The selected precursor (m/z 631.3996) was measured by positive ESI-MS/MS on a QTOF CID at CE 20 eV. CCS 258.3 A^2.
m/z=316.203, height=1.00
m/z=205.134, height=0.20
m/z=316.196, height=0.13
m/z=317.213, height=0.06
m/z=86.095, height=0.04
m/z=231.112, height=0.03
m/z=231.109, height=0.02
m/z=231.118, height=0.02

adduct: [2M+H]+
formula: C18H25N3O2
groups: lactam; urea; benzene ring
smiles: O=C(NCC1CCC1)NC(CN1CCCC1=O)c1ccccc1
